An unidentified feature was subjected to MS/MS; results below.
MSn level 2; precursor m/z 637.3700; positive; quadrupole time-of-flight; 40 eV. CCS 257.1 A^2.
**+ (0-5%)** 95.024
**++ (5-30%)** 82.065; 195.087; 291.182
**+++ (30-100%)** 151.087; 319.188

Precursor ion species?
[2M+H]+
Write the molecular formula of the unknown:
C15H22N6O2
Proposed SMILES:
CC(C)Cn1cc(C(=O)N2CCC(O)(Cn3ccnn3)C2)cn1
